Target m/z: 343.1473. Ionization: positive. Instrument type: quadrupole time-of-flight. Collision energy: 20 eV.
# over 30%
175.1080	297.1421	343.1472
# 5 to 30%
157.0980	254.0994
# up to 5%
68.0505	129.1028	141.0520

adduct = [M+H]+
neutral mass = 342.1391
fragments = 297.1421 C15H19F2N2O2+; 254.0994 C13H14F2NO2+; 175.1080 C7H15N2O3+; 157.0980 C7H13N2O2+; 141.0520 C8H7F2+
neutral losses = CH2O2 (formic acid (or H2O + CO)) to 297.1421
formula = C16H20F2N2O4
rdbe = 7
groups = carboxylic acid; amide; alcohol; tertiary amine; benzene ring; pyrrolidine; aryl fluoride
smiles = CN(CC(=O)O)C1CN(C(=O)CCc2cc(F)ccc2F)CC1O
name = 2-{[(4R)-1-[3-(2,5-difluorophenyl)propanoyl]-4-hydroxypyrrolidin-3-yl](methyl)amino}acetic acid
